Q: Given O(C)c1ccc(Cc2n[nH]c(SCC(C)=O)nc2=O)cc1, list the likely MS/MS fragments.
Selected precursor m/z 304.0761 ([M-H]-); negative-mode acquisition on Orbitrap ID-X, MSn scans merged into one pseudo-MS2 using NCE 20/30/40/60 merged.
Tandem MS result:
- S (above 30% of base peak): 70.9835; 262.0656 [C12H12N3O2S-]
- M (5-30%): 41.9984 [CNO-]; 117.0347; 145.0295; 191.0826; 214.0622 [C11H8N3O2-]; 261.0578; 304.0767 [C14H14N3O3S-]
- W (below 5%): 69.0094; 131.0377; 186.0434 [C10H6N2O2-]
